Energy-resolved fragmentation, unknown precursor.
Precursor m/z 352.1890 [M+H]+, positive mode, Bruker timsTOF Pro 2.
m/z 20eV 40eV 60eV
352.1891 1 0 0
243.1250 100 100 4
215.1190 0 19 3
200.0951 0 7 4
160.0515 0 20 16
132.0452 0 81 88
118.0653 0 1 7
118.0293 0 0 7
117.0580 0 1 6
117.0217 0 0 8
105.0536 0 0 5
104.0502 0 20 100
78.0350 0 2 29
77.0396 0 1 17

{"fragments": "243.1250 C13H15N4O+, 160.0515 C8H6N3O+, 78.0350 C5H4N+, 77.0396 C6H5+", "formula": "C18H21N7O", "smiles": "Cn1nnc2ccc(C(=O)N3CCCC3Cn3cc(C4CC4)nn3)cc21"}
